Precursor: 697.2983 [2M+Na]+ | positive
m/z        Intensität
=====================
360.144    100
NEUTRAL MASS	337.1539
FORMULA	C18H19N5O2
PRECURSOR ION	C36H38N10NaO4+
INSTRUMENT	Bruker timsTOF Pro 2
COLLISION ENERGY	40 eV
CCS	278.4
